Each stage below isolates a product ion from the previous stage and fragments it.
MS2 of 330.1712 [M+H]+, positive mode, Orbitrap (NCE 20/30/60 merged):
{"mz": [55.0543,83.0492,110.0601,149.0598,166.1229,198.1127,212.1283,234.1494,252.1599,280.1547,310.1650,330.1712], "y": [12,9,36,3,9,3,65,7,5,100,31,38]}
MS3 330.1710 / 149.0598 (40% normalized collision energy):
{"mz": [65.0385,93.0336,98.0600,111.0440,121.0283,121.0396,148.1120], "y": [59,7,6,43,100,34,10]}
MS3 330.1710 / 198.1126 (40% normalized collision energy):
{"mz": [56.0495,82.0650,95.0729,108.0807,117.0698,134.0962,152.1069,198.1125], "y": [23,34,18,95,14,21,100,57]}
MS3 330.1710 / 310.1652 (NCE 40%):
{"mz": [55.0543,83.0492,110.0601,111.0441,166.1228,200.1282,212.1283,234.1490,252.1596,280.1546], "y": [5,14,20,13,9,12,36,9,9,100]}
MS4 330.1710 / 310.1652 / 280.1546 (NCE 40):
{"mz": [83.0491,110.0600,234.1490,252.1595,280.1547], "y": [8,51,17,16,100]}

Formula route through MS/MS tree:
C16H25FNO5+, minus C7H16FNO3 gives C9H9O2+
C16H25FNO5+, minus C6H9FO2 gives C10H16NO3+
C16H25FNO5+, minus FH gives C16H24NO5+, minus CH2O gives C15H22NO4+
Elemental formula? C16H24FNO5
Structure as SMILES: O=C(O)C1CCC(C2CCN(C(=O)C3(F)CCOCC3)CC2)O1
